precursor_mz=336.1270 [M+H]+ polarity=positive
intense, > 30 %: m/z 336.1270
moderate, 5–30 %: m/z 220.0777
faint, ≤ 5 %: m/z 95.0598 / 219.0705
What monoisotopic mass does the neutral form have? 335.1205
What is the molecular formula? C18H17N5S
Major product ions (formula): 220.0777 C10H12N4S+
Functional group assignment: aniline nitrogen; nitrile; thioether; benzene ring
Structural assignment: CCn1c(SCc2ccccc2C#N)nnc1-c1ccc(N)cc1
Which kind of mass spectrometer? Orbitrap ID-X
CE: NCE 20
